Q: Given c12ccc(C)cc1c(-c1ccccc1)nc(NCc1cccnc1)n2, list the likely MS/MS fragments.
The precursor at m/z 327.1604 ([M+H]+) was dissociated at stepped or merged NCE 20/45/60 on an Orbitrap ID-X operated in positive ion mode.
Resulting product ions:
MAJOR (over 30%): 327.1604 [C21H19N4+]; 92.0493 [C6H6N+] | MODERATE (5 to 30%): 220.0871 [C14H10N3+]; 235.1104 [C15H13N3+]; 65.0385; 234.1029 [C15H12N3+]; 310.1338 [C21H16N3+] | MINOR (up to 5%): 110.0599
